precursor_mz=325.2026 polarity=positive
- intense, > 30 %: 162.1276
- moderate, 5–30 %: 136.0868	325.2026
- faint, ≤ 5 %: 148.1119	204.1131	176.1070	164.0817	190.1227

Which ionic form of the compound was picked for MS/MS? [M+H]+
Chemical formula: C19H24N4O
Can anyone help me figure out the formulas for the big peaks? 162.1276 C11H16N+; 148.1119 C10H14N+; 136.0868 C7H10N3+
Which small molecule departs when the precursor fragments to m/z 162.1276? C8H9N3O
Candidate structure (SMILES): CCC(Nc1ccc(C)cc1C)C(=O)NN=Cc1cccc(C)n1
MS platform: Orbitrap ID-X
Which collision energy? 20% (normalized)
